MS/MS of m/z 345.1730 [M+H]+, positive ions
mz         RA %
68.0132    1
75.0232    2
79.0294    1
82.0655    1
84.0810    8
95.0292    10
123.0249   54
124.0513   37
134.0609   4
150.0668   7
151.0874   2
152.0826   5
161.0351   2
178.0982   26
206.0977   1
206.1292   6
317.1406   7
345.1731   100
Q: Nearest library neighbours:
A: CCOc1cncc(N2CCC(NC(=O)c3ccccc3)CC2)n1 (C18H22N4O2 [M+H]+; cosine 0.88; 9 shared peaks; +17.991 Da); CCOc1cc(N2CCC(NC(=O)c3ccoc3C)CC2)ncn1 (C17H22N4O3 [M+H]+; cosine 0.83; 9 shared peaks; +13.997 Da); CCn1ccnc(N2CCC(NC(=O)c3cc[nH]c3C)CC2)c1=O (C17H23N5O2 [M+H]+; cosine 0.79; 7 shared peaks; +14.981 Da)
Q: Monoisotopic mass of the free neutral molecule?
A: 344.1649
Q: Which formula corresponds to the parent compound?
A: C18H21FN4O2
Q: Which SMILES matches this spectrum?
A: CCOc1cc(N2CCC(NC(=O)c3ccccc3F)CC2)ncn1
Q: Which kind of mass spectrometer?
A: Bruker timsTOF Pro 2
Q: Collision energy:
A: 20/40/60 eV combined
Q: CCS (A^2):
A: 188.2
